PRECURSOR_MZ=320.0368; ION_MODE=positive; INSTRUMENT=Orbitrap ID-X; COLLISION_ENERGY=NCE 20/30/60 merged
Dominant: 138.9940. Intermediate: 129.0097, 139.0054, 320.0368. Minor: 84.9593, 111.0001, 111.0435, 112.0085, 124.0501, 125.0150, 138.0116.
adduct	[M+H]+
formula	C13H10ClN5OS
smiles	Cn1nnc2c(SCC(=O)c3ccc(Cl)cc3)ncnc21
